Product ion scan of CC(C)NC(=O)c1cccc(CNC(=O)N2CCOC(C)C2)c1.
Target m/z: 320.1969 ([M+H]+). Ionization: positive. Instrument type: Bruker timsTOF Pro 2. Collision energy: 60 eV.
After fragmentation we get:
+++ (over 30%)	84.0810 [C5H10N+] / 89.0389 [C7H5+] / 91.0546 [C7H7+] / 102.0916 [C5H12NO+] / 119.0495 [C8H7O+]
++ (5 to 30%)	65.0390 [C5H5+] / 70.0293 [C3H4NO+] / 77.0392 [C6H5+] / 106.0651 [C7H8N+] / 132.0451 [C8H6NO+] / 134.0604 [C8H8NO+] / 160.0396 [C9H6NO2+]
